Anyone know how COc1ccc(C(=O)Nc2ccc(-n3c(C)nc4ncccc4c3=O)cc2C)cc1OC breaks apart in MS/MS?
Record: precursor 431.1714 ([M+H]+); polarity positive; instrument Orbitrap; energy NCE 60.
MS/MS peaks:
intense [over 30%] at m/z 162.0661 165.0545 415.1398.
moderate [5 to 30%] at m/z 79.0540 107.0728 121.0282 121.0394 124.0517 149.0232 155.0700 252.1131 266.1164 295.1079 311.1393 373.1290 387.1449.
